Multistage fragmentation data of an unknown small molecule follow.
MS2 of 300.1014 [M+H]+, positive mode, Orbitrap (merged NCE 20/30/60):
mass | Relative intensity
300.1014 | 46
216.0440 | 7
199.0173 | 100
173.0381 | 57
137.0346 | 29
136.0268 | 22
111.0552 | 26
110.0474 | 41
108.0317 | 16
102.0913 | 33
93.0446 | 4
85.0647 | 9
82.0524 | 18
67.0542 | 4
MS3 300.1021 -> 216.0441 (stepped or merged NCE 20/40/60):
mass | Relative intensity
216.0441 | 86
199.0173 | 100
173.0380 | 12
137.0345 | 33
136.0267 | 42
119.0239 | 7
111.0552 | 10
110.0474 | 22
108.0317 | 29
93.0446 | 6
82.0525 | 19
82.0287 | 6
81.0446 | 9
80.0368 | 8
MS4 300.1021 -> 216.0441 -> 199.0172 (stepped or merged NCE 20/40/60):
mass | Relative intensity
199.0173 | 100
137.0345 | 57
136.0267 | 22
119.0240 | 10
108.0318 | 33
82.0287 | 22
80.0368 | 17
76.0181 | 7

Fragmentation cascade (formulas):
C12H18N3O4S+ -(C5H8O)-> C7H10N3O3S+ -(H3N)-> C7H7N2O3S+
{"formula": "C12H17N3O4S", "smiles": "CS(=O)(=O)c1ccc(NC(=O)NC2CCOCC2)cn1"}
